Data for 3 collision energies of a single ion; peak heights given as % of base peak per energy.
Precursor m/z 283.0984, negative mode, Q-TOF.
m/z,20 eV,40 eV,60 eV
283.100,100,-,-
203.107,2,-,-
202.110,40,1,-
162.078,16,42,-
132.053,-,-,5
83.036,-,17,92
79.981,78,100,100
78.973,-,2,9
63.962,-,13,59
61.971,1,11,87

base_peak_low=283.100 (C10H15N6O2S-); base_peak_high=79.981 (H2NO2S-)
State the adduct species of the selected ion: [M-H]-
Main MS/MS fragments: 202.110 C10H12N5-; 162.078 C7H8N5-; 79.981 H2NO2S-; 63.962 O2S-; 61.971 NOS-
What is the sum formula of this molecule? C10H16N6O2S
Canonical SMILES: CCc1cc(NCC(C)S(N)(=O)=O)n2ncnc2n1
